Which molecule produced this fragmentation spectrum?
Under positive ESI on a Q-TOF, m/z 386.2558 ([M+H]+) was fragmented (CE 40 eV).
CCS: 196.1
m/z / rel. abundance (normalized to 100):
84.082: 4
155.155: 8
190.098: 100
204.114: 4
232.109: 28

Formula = C21H31N5O2
Smiles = Cc1nn(C)c2[nH]c(=O)c(CCC(=O)N3CCC(CN4CCCC4)C3)c(C)c12
